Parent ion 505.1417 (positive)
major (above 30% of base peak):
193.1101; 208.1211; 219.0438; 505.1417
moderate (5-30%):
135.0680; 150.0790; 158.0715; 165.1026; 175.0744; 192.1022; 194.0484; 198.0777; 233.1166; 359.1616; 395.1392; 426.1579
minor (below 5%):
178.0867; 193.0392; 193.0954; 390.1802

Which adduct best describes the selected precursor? [M+H]+
What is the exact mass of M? 504.1347
Top-ranked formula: C22H25ClN6O4S
Predicted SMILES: COc1cc(N2CCOCC2)ccc1Nc1ncc(Cl)c(Nc2ccccc2NS(C)(=O)=O)n1
Instrument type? Orbitrap ID-X
Collision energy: stepped or merged NCE 20/45/60
